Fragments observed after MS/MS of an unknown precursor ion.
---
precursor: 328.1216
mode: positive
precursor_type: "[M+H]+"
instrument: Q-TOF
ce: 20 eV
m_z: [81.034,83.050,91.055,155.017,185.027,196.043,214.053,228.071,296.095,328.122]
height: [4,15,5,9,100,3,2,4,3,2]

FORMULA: C15H21NO5S
SMILES: COCc1ccccc1S(=O)(=O)N1CCOCC12CCOC2
NAME: 6-[2-(methoxymethyl)benzenesulfonyl]-2,9-dioxa-6-azaspiro[4.5]decane
